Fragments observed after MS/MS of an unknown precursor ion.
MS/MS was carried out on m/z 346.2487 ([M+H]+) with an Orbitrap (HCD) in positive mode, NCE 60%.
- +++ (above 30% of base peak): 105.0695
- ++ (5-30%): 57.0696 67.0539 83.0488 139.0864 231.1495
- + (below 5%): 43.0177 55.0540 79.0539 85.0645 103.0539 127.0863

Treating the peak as [M+H]+ leaves a neutral of 346.2487 - 1.0073 = 345.2414 Da.
Searched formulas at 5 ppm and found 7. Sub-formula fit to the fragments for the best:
C20H31N3O2 -0.6 ppm, 100%
C13H31N9S -2.6 ppm, 76%
C13H28FN9O +3.9 ppm, 98%
Chosen: C20H31N3O2. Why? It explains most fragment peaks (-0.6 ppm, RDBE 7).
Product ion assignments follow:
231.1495 C14H19N2O+, loss of C6H13NO
139.0864 C7H11N2O+, loss of C13H21NO
105.0695 C8H9+, loss of C12H23N3O2
85.0645 C5H9O+, loss of C15H23N3O
83.0488 C5H7O+, loss of C15H25N3O
79.0539 C6H7+, loss of C14H25N3O2
67.0539 C5H7+, loss of C15H25N3O2
57.0696 C4H9+, loss of C16H23N3O2; butyl cation
Substructures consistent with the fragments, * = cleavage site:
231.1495 *C(=O)NCC1CCN(CCc2ccccc2)C1
139.0864 *CN1CCC(CNC(*)=O)C1
105.0695 *CCc1ccccc1
85.0645 *C1CCOCC1
Our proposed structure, CN(C(=O)NCC1CCN(CCc2ccccc2)C1)C1CCOCC1, matches the formula C20H31N3O2.
